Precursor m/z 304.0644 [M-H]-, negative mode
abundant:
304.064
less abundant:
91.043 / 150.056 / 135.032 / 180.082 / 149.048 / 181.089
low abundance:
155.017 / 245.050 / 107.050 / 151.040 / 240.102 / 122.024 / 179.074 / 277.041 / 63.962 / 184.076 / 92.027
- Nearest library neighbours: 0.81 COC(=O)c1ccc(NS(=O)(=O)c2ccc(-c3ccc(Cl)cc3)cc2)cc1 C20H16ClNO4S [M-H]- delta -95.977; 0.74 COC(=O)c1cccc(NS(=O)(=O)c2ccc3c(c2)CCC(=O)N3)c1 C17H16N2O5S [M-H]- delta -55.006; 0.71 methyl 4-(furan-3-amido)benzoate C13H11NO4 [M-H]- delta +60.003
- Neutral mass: 305.0722
- Which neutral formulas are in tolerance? C15H15NO4S (-1.6 ppm), C16H16FNS2 (+2.8 ppm), C10H18F3NO2S2 (-4.7 ppm); 26 CHNOPSFCl formulas within 5 ppm
- MolecularFormula: C15H15NO4S
- How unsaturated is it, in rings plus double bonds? 9
- What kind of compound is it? Toluenes
- Structure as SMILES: COC(=O)c1cccc(NS(=O)(=O)c2ccc(C)cc2)c1
- What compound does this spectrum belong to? MSAB
- MS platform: Orbitrap ID-X, MSn scans merged into one pseudo-MS2
- Energy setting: merged NCE 20/40/45/60
